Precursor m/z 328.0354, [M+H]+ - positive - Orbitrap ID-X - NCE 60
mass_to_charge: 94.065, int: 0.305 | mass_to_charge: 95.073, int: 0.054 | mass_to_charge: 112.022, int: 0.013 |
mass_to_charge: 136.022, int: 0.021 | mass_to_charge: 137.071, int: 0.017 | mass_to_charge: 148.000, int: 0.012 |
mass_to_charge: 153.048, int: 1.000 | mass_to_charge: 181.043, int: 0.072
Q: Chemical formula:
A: C11H13N5OS3
Q: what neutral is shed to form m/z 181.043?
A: C3H5N3S2
Q: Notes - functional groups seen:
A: amide; thioether; pyrimidine
Q: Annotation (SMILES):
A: CSc1nnc(NC(=O)CSc2nc(C)cc(C)n2)s1
Q: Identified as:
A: 2-[(4,6-dimethylpyrimidin-2-yl)sulfanyl]-N-[5-(methylsulfanyl)-1,3,4-thiadiazol-2-yl]acetamide
